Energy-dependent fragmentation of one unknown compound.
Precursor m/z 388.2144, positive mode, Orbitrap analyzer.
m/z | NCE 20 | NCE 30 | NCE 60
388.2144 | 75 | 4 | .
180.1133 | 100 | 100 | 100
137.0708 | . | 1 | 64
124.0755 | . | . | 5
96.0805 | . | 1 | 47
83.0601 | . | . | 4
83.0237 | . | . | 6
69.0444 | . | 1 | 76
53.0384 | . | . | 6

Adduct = [M+H]+
Fragments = 180.1133 C9H14N3O+; 137.0708 C7H9N2O+; 96.0805 C6H10N+; 69.0444 C3H5N2+
Formula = C20H26FN5O2
Smiles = Cc1noc(C2CCN(CC(=O)N3CCN(c4ccccc4F)CC3)CC2)n1
